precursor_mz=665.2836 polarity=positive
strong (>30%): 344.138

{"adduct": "[2M+Na]+", "formula": "C19H19N3O2", "fragments": "344.138 C19H19N3NaO2+", "instrument": "Bruker timsTOF Pro 2", "collision_energy": "40 eV", "ccs": "252.1"}
